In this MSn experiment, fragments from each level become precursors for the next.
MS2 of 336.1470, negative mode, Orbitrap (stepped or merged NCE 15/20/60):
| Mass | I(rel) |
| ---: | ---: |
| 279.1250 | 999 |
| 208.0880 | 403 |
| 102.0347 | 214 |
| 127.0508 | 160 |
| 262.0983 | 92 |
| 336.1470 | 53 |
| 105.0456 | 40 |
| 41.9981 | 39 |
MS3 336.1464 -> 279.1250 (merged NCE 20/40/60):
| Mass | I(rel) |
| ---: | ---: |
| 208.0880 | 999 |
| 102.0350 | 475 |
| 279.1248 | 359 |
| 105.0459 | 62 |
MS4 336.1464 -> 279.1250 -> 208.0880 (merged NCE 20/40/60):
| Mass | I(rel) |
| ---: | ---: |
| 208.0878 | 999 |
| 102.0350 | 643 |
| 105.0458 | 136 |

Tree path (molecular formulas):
C18H18N5O2- -(C2H3NO)-> C16H15N4O- -(C3H5NO)-> C13H10N3-
{"adduct": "[M-H]-", "formula": "C18H19N5O2", "smiles": "CNC(=O)NCCC(=O)Nc1ccc(-n2ncc3ccccc32)cc1"}
